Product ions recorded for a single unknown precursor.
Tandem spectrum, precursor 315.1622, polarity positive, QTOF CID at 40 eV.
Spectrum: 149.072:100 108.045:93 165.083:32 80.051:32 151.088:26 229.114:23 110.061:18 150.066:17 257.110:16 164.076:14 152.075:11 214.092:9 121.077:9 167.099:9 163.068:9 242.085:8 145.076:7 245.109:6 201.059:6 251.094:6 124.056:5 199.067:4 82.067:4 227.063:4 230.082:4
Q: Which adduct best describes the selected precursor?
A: [M+H]+
Q: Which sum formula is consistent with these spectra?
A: C17H19FN4O
Q: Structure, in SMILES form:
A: CCc1nc(C)ncc1C(=O)N1CCN(C)c2ccc(F)cc21
